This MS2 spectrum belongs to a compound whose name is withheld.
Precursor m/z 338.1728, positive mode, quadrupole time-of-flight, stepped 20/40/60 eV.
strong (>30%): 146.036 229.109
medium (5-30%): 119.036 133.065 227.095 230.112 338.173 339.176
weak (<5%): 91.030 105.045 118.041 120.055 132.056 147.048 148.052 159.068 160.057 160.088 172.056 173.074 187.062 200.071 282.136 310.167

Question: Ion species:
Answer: [M+H]+
Question: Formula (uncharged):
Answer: C17H19N7O
Question: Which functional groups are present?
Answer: amide; pyridine; pyrrolidine
Question: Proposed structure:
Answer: C1CC(Cn2cc(C3CC3)nn2)N(C(=O)c2ccc3nncn3c2)C1
